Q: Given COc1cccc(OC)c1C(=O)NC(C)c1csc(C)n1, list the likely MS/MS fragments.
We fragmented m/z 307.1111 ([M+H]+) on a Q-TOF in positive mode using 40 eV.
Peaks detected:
107.013		4
122.037		8
126.038		4
150.032		27
165.055		100
Ion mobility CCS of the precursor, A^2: 168.8
